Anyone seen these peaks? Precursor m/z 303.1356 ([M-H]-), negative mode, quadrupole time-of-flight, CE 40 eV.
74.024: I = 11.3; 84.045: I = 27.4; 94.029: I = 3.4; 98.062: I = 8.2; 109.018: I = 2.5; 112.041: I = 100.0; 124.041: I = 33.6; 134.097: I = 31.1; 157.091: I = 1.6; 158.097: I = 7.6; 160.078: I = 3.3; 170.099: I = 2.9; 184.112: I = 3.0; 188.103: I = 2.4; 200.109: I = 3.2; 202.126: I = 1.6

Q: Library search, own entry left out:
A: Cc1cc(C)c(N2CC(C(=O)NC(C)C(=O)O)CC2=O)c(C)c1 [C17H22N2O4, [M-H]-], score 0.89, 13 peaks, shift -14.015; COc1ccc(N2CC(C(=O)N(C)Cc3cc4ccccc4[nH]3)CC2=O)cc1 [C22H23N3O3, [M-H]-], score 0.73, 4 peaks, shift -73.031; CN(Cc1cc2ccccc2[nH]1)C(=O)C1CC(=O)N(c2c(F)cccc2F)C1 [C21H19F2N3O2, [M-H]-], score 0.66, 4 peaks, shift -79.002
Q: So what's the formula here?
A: C16H20N2O4
Q: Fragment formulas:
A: 158.097 C11H12N-; 134.097 C9H12N-; 124.041 C6H6NO2-; 112.041 C5H6NO2-; 98.062 C5H8NO-; 94.029 C5H4NO-; 84.045 C4H6NO-; 74.024 C2H4NO2-
Q: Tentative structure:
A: c1(C)cc(C)c(N2CC(C(=O)NCC(=O)O)CC2=O)c(C)c1
